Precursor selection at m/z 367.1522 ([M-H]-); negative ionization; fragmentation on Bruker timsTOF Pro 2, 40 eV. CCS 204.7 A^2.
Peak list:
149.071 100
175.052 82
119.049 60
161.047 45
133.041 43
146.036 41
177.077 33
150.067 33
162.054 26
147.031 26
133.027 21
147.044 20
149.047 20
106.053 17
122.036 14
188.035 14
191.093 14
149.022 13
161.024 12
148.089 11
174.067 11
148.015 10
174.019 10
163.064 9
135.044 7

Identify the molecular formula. C18H20N6O3
Substructure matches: amide, benzene ring, pyrimidine
Write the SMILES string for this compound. CCN(CC(=O)Nc1ccc(NC(C)=O)cc1)c1ncnc2onc(C)c12
